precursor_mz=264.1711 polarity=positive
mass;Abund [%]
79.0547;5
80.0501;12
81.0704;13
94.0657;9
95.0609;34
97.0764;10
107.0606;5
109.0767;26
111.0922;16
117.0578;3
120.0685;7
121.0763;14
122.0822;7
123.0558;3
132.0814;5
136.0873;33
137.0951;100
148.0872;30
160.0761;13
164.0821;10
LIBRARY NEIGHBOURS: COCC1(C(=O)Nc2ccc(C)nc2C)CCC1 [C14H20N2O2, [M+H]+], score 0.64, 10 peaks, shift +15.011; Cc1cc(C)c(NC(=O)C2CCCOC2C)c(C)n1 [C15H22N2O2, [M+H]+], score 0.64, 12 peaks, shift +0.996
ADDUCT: [M+H]+
CANDIDATE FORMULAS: C7H21N9S (-0.9 ppm), C14H21N3O2 (+1.7 ppm), C9H22ClN7 (+4.9 ppm); 7 CHNOPSFCl formulas within 10 ppm
FORMULA: C14H21N3O2
SMILES: Cc1cc(CNC(=O)C(C)(O)C2CCC2)nc(C)n1
INSTRUMENT: Bruker timsTOF Pro 2
COLLISION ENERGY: 40 eV
CCS: 166.8
